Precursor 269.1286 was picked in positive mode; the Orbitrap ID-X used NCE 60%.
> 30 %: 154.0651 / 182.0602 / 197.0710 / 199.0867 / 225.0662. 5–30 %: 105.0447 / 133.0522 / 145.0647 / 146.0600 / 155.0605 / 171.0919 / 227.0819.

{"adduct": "[M+H]+", "formula": "C16H16N2O2", "precursor_ion": "C16H17N2O2+", "smiles": "CC(C)Oc1ccccc1-c1cnc2c(c1)CC(=O)N2"}
